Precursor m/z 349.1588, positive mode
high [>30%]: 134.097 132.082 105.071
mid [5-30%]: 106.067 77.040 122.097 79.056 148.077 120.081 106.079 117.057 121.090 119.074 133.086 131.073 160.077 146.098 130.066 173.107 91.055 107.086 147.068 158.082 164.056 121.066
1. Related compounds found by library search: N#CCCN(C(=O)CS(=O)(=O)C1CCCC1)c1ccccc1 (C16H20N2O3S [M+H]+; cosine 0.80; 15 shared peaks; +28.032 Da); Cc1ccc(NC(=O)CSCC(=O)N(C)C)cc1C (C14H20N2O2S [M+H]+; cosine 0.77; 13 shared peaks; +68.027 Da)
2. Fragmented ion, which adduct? [M+H]+
3. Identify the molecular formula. C18H24N2O3S
4. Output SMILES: Cc1cccc(N(CCC#N)C(=O)CS(=O)(=O)C2CCCC2)c1C
5. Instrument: Bruker timsTOF Pro 2
6. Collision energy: 60 eV
7. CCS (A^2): 184.8
